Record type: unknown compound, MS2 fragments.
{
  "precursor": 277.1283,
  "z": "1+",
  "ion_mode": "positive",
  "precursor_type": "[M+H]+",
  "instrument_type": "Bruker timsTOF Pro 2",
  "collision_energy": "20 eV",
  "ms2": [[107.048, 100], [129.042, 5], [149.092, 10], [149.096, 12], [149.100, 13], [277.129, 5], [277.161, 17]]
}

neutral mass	276.1222
precursor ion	C13H17N4O3+
fragments	149.096 C10H13O+; 129.042 C3H5N4O2+; 107.048 C7H7O+
formula	C13H16N4O3
rdbe	8
groups	amide; benzene ring
name	5-oxo-N-{[2-(propan-2-yloxy)phenyl]methyl}-2,5-dihydro-1H-1,2,4-triazole-3-carboxamide
smiles	CC(C)Oc1ccccc1CNC(=O)c1nc(=O)[nH][nH]1
